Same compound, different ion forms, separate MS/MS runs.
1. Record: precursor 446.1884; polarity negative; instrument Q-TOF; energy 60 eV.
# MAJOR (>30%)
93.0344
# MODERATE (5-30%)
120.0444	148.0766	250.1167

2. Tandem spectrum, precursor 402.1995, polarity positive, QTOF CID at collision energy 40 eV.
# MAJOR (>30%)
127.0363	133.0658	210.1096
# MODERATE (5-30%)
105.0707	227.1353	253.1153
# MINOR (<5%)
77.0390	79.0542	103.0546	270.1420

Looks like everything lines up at 401.1902 from 446.1884 as [M+HCOO]-; 401.1922 from 402.1995 as [M+H]+ neutral.
Best-fit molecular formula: C22H25F2N3O2
Exercise: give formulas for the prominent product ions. from the [M+H]+ precursor, 253.1153 C13H15F2N2O+, 227.1353 C12H17F2N2+, 210.1096 C12H14F2N+, 127.0363 C7H5F2+
Can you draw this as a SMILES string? O=C(NC1CCN(Cc2ccc(F)c(F)c2)CC1)NC1CCOc2ccccc21
